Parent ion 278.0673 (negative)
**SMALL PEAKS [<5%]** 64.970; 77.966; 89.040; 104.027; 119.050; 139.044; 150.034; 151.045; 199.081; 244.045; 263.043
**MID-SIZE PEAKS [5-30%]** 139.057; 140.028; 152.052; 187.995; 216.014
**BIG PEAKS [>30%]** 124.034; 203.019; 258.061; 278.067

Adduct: [M-H]-
Formula: C11H15F2NO3S
Fragments: 263.043 C10H11F2NO3S-; 258.061 C11H13FNO3S-; 216.014 C8H7FNO3S-; 203.019 C8H8FO3S-; 139.057 C8H8FO-; 119.050 C8H7O-; 104.027 C7H4O-; 77.966 NO2S-
Smiles: COc1ccc(S(=O)(=O)NCCCF)c(C)c1F
Instrument: Bruker timsTOF Pro 2
Collision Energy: stepped 20/40/60 eV
Ccs: 158.2
